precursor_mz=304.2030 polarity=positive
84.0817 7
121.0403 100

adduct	[M+H]+
candidate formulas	C17H25N3O2 (+3.5 ppm), C12H23F2N7 (-8.5 ppm), C22H25N (-9.8 ppm); 12 CHNOPSFCl formulas within 10 ppm
formula	C17H25N3O2
groups	urea; pyridine; piperidine
smiles	O=C(Nc1cccnc1)N1CCC(OC2CCCCC2)CC1
instrument	Bruker timsTOF Pro 2
collision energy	40 eV
ccs	186.3
